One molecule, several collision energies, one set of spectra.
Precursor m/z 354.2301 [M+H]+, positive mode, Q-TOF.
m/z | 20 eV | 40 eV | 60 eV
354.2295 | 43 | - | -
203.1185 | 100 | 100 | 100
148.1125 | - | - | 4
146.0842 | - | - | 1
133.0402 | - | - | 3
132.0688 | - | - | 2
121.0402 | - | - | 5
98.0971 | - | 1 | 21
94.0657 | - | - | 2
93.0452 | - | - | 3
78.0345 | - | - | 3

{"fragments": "203.1185 C12H15N2O+, 98.0971 C6H12N+", "formula": "C20H27N5O", "smiles": "O=C(c1ccc(N2CCCCCC2)nc1)N1CCCC(c2ccn[nH]2)C1"}
